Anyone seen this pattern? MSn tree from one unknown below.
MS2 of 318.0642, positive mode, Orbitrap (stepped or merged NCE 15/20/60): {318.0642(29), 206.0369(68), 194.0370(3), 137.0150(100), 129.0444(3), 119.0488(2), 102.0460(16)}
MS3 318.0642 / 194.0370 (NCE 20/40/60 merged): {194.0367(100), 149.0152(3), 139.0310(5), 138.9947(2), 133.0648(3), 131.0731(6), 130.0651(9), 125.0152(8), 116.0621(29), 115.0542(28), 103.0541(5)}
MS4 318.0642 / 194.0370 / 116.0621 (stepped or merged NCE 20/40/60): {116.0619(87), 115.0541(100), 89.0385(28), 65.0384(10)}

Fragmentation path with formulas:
C15H13ClN3O3+, minus C5H4N2O2 gives C10H9ClNO+
1. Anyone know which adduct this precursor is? [M+H]+
2. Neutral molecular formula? C15H12ClN3O3
3. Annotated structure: c1cc(-c2oc(CNC(=O)c3cnco3)nc2C)ccc1Cl
